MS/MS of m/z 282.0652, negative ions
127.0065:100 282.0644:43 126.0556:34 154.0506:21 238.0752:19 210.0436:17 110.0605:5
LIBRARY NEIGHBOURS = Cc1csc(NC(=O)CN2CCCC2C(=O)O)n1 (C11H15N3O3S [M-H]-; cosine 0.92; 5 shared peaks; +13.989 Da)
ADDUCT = [M-H]-
FORMULA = C12H14ClN3O3
PRECURSOR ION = C12H13ClN3O3-
SMILES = O=C(CN1CCCC1C(=O)O)Nc1ccc(Cl)cn1
NAME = 1-{[(5-chloropyridin-2-yl)carbamoyl]methyl}pyrrolidine-2-carboxylic acid
INSTRUMENT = Bruker timsTOF Pro 2
COLLISION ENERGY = 20 eV
CCS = 177.2
